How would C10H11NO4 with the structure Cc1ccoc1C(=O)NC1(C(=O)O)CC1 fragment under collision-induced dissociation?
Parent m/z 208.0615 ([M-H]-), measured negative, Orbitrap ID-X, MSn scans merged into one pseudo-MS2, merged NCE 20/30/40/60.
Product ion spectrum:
41.0030	11	C2HO-
54.0346	9	C3H4N-
55.0187	14	C3H3O-
63.0238	11	C5H3-
81.0343	11	C5H5O-
123.0448	16
164.0713	16	C9H10NO2-
208.0611	100	C10H10NO4-
